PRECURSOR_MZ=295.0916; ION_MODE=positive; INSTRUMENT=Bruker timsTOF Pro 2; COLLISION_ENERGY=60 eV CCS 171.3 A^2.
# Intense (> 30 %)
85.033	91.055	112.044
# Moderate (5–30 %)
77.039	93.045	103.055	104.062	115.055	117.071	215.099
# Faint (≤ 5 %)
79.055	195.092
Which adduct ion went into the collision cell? [M+H]+. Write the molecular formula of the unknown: C14H15FN2O2S. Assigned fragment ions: 104.062 C8H8+, 103.055 C8H7+, 93.045 C5H5N2+, 91.055 C7H7+, 77.039 C6H5+. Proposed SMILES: CC(C)c1cccc(S(=O)(=O)Nc2ccncc2F)c1. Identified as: N-(3-fluoropyridin-4-yl)-3-(propan-2-yl)benzene-1-sulfonamide.
